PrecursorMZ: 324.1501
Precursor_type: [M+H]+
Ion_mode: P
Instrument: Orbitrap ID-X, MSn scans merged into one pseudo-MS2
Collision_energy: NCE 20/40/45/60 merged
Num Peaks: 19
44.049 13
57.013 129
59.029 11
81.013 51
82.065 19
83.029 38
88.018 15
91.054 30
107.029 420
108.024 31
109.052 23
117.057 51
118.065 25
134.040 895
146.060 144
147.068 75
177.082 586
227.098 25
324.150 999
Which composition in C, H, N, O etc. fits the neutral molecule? C19H18FN3O. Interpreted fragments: 177.082 C10H10FN2+, 147.068 C9H9NO+, 146.060 C9H8NO+, 134.040 C8H5FN+, 117.057 C8H7N+, 107.029 C7H4F+, 91.054 C7H7+. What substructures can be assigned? tertiary amine, nitrile, benzene ring, pyridine, piperidine, aryl fluoride. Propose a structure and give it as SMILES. N#Cc1ccc(CN2CC3CC(C2)c2cccc(=O)n2C3)c(F)c1.
